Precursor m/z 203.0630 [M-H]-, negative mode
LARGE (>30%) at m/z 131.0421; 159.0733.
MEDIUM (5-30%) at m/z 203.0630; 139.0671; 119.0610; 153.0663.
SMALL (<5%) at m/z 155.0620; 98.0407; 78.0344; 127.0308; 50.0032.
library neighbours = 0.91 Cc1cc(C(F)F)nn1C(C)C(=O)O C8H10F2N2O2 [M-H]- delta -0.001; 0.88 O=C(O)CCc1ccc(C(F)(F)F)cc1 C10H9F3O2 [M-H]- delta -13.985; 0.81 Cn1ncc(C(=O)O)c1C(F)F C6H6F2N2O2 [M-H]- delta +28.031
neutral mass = 204.0710
formula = C8H10F2N2O2
fragments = 159.0733 C7H9F2N2-, 153.0663 C7H9N2O2-, 139.0671 C7H8FN2-, 131.0421 C5H5F2N2-, 119.0610 C7H7N2-
groups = carboxylic acid, pyrazole
smiles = CCn1nc(C)c(C(=O)O)c1C(F)F
instrument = Orbitrap ID-X
collision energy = NCE 20%
